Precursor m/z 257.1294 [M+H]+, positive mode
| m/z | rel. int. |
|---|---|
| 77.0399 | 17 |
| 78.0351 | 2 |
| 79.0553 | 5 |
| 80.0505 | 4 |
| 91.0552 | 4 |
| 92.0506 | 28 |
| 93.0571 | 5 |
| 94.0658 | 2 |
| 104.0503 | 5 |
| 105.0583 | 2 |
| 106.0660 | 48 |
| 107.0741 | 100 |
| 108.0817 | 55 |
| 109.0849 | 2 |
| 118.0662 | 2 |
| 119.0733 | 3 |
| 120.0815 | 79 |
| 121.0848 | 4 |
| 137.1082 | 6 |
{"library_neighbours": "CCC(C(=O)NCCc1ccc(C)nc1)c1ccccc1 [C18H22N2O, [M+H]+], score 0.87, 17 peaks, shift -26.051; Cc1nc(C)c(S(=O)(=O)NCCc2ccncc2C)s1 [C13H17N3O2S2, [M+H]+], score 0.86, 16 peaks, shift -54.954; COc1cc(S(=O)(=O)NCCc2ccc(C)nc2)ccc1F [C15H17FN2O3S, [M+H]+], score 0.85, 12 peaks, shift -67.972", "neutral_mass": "256.1212", "formula": "C15H16N2O2", "fragments": "120.0815 C8H10N+; 108.0817 C7H10N+; 107.0741 C7H9N+", "groups": "amide, phenol, benzene ring, pyridine", "smiles": "Cc1ccc(CCNC(=O)c2ccccc2O)cn1", "name": "2-hydroxy-N-[2-(6-methylpyridin-3-yl)ethyl]benzamide", "instrument": "Bruker timsTOF Pro 2", "collision_energy": "60 eV", "ccs": "156.5"}
